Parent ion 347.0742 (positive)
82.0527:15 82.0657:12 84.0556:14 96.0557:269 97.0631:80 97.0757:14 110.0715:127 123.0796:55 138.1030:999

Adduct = [M+H]+
Neutral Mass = 346.0667
Formula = C13H16ClFN4O2S
Fragments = 138.1030 C7H12N3+, 96.0557 C4H6N3+
Groups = sulfonamide, benzene ring, aryl fluoride, aryl chloride
Smiles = Cc1nnc(C(NS(=O)(=O)c2c(F)cccc2Cl)C(C)C)[nH]1
Instrument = Bruker timsTOF Pro 2
Collision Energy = 40 eV
Ccs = 173.5
